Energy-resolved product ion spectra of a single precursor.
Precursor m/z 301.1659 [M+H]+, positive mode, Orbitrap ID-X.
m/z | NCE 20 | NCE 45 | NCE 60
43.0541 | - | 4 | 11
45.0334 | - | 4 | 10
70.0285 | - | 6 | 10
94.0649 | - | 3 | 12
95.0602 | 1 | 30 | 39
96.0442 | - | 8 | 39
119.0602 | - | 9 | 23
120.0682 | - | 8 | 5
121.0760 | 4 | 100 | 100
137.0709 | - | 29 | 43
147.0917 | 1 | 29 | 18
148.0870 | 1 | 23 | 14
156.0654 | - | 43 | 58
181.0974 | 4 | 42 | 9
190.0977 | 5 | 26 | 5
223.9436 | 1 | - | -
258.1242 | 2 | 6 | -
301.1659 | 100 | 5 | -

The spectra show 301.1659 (C16H21N4O2+) as the strongest signal at low energy, with 121.0760 (C7H9N2+) taking its place at high energy.
Q: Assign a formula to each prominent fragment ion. 190.0977 C10H12N3O+, 181.0974 C9H13N2O2+, 148.0870 C8H10N3+, 147.0917 C9H11N2+, 137.0709 C7H9N2O+, 121.0760 C7H9N2+, 119.0602 C7H7N2+, 96.0442 C5H6NO+
Which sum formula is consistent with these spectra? C16H20N4O2
Connectivity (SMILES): CC(C)c1cc(C(=O)N2CCN(c3ccccn3)CC2)no1
